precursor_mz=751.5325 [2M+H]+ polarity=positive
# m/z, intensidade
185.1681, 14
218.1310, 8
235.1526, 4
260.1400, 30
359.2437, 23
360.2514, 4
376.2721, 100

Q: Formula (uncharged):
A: C20H33N5O2
Q: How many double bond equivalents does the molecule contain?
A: 7
Q: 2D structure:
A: C(C)(CC(=O)N1CCCCCC1)NC1CCC(=O)NC1c1cnn(CC)c1
Q: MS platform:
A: Bruker timsTOF Pro 2
Q: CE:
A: 40 eV
Q: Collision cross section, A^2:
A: 278.9
